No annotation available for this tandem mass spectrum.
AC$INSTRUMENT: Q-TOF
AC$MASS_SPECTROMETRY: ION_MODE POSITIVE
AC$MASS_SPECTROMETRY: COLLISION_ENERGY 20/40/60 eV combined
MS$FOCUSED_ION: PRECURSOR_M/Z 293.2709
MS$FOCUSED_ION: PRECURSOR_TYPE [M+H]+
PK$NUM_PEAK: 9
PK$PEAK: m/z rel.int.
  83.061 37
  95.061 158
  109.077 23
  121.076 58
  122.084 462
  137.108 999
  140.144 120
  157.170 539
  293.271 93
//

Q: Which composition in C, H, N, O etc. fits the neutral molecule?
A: C17H32N4
Q: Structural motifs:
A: secondary amine, piperidine, pyrazole
Q: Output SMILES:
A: CC1(C)CC(NCc2c[nH]nc2C(C)(C)C)CC(C)(C)N1
Q: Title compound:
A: N-[(3-tert-butyl-1H-pyrazol-4-yl)methyl]-2,2,6,6-tetramethylpiperidin-4-amine
